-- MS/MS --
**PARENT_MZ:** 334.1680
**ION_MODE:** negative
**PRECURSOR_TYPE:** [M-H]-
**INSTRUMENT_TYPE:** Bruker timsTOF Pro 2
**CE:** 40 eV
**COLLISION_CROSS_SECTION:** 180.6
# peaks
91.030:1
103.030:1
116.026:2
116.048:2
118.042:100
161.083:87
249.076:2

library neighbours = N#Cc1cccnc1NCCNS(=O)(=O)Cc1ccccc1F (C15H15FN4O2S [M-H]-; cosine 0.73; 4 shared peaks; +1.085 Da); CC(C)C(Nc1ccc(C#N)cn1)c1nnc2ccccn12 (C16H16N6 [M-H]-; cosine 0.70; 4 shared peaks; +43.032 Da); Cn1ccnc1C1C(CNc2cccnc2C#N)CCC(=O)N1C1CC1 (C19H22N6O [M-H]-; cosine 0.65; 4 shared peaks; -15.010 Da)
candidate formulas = C19H21N5O (+2.0 ppm), C18H25NO5 (+6.0 ppm), C10H24F3N5O4 (-8.2 ppm); 27 CHNOPSFCl formulas within 10 ppm
formula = C19H21N5O
fragments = 161.083 C8H9N4-; 118.042 C6H4N3-
smiles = C(CNc1ncccc1C#N)NC(=O)C1CCN1Cc1ccccc1
